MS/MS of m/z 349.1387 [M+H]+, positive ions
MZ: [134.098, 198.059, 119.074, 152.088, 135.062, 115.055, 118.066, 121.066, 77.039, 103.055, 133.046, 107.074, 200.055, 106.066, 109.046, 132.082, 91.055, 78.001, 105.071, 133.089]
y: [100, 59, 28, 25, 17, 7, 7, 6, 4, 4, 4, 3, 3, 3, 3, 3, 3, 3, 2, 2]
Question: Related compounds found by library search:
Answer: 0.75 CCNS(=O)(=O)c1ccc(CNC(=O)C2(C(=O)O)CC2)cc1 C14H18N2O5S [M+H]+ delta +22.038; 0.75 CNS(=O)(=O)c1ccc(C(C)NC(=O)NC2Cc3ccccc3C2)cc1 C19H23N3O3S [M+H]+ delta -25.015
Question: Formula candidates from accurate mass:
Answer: C20H25ClOS (-0.1 ppm), C18H21FN2O2S (+1.9 ppm), C17H23ClF2O3 (+3.0 ppm), C21H20N2OS (+5.1 ppm), C13H19F3N6S (-8.6 ppm); 86 CHNOPSFCl formulas within 10 ppm
Question: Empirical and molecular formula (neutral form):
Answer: C18H21FN2O2S
Question: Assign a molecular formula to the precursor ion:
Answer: C18H22FN2O2S+
Question: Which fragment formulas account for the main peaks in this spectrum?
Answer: 198.059 C9H12NO2S+, 152.088 C9H11FN+, 135.062 C9H8F+, 133.046 C9H6F+, 77.039 C6H5+
Question: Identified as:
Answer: 4-(1-{[1-(3-fluorophenyl)cyclopropyl]amino}ethyl)-N-methylbenzene-1-sulfonamide
Question: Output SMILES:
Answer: c1cc(F)cc(C2(NC(C)c3ccc(S(=O)(=O)NC)cc3)CC2)c1
Question: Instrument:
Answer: Bruker timsTOF Pro 2
Question: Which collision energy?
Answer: 20/40/60 eV combined
Question: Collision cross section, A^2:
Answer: 185.9
